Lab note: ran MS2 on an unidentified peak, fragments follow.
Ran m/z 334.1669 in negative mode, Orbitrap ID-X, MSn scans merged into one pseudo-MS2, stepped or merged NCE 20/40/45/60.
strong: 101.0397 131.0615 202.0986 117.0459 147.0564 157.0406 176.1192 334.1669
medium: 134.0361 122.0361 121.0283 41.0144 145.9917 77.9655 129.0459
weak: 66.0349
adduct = [M-H]-
fragments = 202.0986 C11H12N3O-; 176.1192 C10H14N3-; 157.0406 C9H5N2O-; 134.0361 C6H4N3O-; 131.0615 C8H7N2-; 122.0361 C5H4N3O-; 121.0283 C5H3N3O-; 117.0459 C7H5N2-
formula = C19H21N5O
rdbe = 12
groups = amide, benzene ring, pyrazole
smiles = O=C(Cc1[nH]nc2ccccc12)Nc1cc(C2CC3CCC2C3)[nH]n1
